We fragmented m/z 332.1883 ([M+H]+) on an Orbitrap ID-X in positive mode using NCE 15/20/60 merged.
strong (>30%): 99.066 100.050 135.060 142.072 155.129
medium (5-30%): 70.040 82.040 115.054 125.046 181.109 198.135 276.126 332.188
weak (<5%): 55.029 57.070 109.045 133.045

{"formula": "C17H22FN5O", "rdbe": "9", "smiles": "CC(C)(C)n1ncnc1CNC(=O)NC1CCc2cc(F)ccc21"}
